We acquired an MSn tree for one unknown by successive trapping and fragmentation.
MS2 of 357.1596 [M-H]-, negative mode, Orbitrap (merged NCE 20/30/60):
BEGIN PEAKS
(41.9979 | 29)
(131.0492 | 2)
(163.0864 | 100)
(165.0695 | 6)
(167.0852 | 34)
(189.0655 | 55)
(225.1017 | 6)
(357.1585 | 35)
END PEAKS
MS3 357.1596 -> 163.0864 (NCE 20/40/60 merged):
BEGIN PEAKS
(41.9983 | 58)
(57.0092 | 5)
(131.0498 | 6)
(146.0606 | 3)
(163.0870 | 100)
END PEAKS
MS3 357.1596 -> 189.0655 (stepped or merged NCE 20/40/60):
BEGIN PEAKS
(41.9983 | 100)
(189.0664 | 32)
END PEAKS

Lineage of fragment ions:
C23H21N2O2- -(C14H10O)-> C9H11N2O-
C23H21N2O2- -(C13H12)-> C10H9N2O2-
Question: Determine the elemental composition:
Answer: C23H22N2O2
Question: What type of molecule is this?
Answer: Diphenylmethanes
Question: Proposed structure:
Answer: C(=O)(CCc1ccccc1)NNC(=O)C(c1ccccc1)c1ccccc1
